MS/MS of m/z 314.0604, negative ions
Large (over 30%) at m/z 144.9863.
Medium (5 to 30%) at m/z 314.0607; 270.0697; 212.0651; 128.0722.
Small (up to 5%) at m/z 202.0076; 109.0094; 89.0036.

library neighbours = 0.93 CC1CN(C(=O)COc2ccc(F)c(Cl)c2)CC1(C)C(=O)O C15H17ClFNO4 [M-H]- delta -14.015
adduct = [M-H]-
formula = C14H15ClFNO4
fragments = 270.0697 C13H14ClFNO2-, 212.0651 C11H12ClFN-, 144.9863 C6H3ClFO-, 128.0722 C6H10NO2-, 109.0094 C6H2FO-
smiles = O=C(COc1ccc(F)c(Cl)c1)N1CCCC(C(=O)O)C1
instrument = Bruker timsTOF Pro 2
collision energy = 20/40/60 eV combined
ccs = 169.4
